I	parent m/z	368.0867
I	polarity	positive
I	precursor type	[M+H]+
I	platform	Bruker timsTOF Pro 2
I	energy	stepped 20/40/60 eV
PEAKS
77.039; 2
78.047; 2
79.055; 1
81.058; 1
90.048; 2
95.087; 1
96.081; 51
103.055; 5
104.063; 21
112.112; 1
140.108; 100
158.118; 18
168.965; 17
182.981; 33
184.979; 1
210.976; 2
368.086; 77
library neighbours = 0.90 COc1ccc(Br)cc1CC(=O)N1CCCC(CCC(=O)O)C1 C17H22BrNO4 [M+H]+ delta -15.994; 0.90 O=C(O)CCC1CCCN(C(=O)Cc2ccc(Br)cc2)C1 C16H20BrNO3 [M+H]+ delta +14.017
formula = C17H22BrNO3
fragments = 182.981 C8H8Br+; 168.965 C7H6Br+; 158.118 C8H16NO2+; 140.108 C8H14NO+; 104.063 C8H8+; 103.055 C8H7+; 96.081 C6H10N+
name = 3-{1-[3-(2-bromophenyl)propanoyl]piperidin-3-yl}propanoic acid
smiles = O=C(O)CCC1CCCN(C(=O)CCc2ccccc2Br)C1
